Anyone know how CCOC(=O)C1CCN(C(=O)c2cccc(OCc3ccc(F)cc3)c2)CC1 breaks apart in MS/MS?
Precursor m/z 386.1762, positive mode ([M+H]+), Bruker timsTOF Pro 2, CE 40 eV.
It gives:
229.0664 93 C14H10FO2+
211.0563 4 C14H8FO+
209.0596 3 C14H9O2+
201.0716 18 C13H10FO+
183.0608 14 C13H8F+
181.0647 6 C13H9O+
173.0767 23 C12H10F+
171.0618 2 C12H8F+
159.0605 2
153.0707 11
109.0456 100 C7H6F+
CCS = 193.6
